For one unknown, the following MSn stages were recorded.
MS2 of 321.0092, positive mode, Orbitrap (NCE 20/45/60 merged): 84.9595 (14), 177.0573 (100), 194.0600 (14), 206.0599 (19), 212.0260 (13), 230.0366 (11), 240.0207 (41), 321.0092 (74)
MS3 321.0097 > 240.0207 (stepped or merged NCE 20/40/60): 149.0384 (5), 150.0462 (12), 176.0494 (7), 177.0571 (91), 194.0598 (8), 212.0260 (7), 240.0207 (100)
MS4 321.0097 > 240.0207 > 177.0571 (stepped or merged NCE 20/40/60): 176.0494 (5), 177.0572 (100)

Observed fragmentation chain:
C14H10ClN2O3S+ -(H3NO2S)-> C14H7ClNO+ -(CClO)-> C13H7N+
{"adduct": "[M+H-H2O]+", "formula": "C14H11ClN2O4S", "name": "chlorthalidone", "smiles": "NS(=O)(=O)c1cc(C2(O)NC(=O)c3ccccc32)ccc1Cl"}
